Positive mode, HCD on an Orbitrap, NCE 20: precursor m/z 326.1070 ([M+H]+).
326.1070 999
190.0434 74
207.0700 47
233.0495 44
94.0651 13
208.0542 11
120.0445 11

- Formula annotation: C16H15N5OS
- Main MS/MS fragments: 233.0495 C10H9N4OS+, 207.0700 C9H11N4S+, 190.0434 C9H8N3S+
- Predicted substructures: amide, pyridine, thiophene, pyrimidine
- Output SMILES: O=C(Cc1cccnc1)NC1CN(c2ncnc3ccsc23)C1
